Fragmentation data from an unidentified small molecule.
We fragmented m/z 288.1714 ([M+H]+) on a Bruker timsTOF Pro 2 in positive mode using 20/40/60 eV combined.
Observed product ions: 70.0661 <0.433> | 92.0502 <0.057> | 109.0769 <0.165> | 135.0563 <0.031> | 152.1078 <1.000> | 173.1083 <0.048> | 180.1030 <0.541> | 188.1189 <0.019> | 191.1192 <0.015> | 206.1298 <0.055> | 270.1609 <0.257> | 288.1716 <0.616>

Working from [M+H]+: M = 288.1714 - 1.0073 = 287.1641 Da.
Formula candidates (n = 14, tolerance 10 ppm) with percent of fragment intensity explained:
C13H22FN3O3 -1.4 ppm, 94%
C7H23FN7O2P +2.2 ppm, 90%
C16H21N3O2 +2.6 ppm, 100%
C14H26NO3P -3.2 ppm, 90%
C9H18FN9O +8.0 ppm, 100%
Coverage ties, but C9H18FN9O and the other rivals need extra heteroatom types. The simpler C16H21N3O2 is right (+2.6 ppm; RDBE 8).
Breaking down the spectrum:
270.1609 C16H20N3O+, loss of water (H2O)
180.1030 C10H14NO2+, loss of C6H8N2
152.1078 C9H14NO+, loss of C7H8N2O
109.0769 C6H9N2+, loss of C10H13NO2
70.0661 C4H8N+, loss of C12H14N2O2; pyrrolinium (proline/pyrrolidine immonium)
The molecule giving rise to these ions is Cc1cccc(NC(=O)C2CCCN2C(=O)CC2CC2)n1 (C16H21N3O2).
